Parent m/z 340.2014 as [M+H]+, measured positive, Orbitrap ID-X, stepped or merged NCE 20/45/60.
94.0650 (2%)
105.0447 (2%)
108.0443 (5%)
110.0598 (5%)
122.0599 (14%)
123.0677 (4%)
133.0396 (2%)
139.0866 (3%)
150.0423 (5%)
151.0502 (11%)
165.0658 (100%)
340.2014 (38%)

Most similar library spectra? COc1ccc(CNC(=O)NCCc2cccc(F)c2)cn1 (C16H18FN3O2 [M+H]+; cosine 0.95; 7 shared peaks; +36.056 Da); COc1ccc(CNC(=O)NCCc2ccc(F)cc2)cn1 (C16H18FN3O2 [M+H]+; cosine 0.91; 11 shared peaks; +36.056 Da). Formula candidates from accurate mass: C17H29ClF3N (+0.2 ppm), C12H29N5O4S (+0.3 ppm), C20H25N3O2 (-1.6 ppm), C15H28F3N3S (-4.4 ppm), C14H31Cl2N5 (-4.5 ppm); 14 CHNOPSFCl formulas within 5 ppm. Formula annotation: C20H25N3O2. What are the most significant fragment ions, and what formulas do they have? 165.0658 C8H9N2O2+; 151.0502 C7H7N2O2+; 150.0423 C7H6N2O2+; 123.0677 C7H9NO+; 122.0599 C7H8NO+; 110.0598 C6H8NO+; 108.0443 C6H6NO+. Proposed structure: COc1ccc(CNC(=O)NC2CCC(c3ccccc3)CC2)cn1.
